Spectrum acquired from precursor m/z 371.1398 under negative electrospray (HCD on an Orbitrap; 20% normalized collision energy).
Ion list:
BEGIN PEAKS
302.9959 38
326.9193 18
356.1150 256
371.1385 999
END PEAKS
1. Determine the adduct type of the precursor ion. [M-H]-
2. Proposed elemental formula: C23H20N2O3
3. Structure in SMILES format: c1(OC)cc2nccc(Nc3cccc(Oc4ccccc4)c3)c2cc1OC
